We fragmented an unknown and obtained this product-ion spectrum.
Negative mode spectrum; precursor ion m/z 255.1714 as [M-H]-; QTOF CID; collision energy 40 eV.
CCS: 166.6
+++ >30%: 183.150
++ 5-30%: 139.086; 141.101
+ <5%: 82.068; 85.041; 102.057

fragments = 183.150 C10H19N2O-; 141.101 C7H13N2O-; 139.086 C7H11N2O-; 102.057 C4H8NO2-
formula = C13H24N2O3
rdbe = 3
groups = carboxylic acid; amide; tertiary amine; piperidine
smiles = CCCN1CCCCC1C(=O)N(C)CCC(=O)O
